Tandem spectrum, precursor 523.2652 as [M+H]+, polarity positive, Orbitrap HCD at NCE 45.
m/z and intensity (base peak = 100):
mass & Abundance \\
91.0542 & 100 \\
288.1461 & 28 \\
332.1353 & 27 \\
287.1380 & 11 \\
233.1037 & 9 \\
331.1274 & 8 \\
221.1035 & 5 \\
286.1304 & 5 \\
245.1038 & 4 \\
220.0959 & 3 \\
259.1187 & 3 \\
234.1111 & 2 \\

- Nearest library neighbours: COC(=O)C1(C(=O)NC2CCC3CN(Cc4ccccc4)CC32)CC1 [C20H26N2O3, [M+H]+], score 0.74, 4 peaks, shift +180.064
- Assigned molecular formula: C27H34N6O5
- Assign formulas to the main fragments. 332.1353 C15H18N5O4+, 288.1461 C14H18N5O2+, 287.1380 C16H19N2O3+, 286.1304 C14H16N5O2+, 245.1038 C12H13N4O2+, 233.1037 C11H13N4O2+, 221.1035 C10H13N4O2+, 91.0542 C7H7+
- Diagnostic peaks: 91.0542 = benzyl/tropylium
- Canonical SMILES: COc1cc2nc(N3CCN(C(=O)OCc4ccccc4)C(C(=O)NC(C)(C)C)C3)nc(N)c2cc1OC
